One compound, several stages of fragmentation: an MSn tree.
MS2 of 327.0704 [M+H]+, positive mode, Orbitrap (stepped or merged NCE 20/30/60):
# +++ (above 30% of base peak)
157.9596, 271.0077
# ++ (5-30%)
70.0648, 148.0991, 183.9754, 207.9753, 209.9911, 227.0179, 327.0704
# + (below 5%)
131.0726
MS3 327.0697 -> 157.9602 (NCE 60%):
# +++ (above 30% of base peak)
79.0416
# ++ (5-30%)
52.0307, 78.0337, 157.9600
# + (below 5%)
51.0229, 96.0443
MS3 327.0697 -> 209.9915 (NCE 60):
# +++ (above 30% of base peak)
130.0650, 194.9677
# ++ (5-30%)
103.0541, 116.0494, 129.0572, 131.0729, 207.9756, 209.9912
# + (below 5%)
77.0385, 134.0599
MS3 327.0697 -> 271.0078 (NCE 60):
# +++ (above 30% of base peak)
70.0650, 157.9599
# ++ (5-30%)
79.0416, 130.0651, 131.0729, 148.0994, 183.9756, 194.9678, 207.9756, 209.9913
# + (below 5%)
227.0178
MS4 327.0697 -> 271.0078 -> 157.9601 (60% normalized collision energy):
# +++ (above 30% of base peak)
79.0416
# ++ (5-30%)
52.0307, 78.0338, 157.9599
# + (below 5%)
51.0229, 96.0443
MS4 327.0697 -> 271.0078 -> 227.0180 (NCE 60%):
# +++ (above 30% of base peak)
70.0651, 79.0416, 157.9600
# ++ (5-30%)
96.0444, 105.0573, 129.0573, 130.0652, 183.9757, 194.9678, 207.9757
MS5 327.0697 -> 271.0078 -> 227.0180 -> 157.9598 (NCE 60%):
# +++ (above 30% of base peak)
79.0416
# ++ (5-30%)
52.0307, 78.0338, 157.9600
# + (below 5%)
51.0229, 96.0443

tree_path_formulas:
C14H20BrN2O2+ -(C9H15NO2)-> C5H5BrN+
C14H20BrN2O2+ -(C5H11NO2)-> C9H9BrN+
C14H20BrN2O2+ -(C4H8)-> C10H12BrN2O2+ -(C5H7NO2)-> C5H5BrN+
C14H20BrN2O2+ -(C4H8)-> C10H12BrN2O2+ -(CO2)-> C9H12BrN2+ -(C4H7N)-> C5H5BrN+
1. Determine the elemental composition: C14H19BrN2O2
2. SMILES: CC(C)(C)OC(=O)N1CCCC1c1cncc(Br)c1
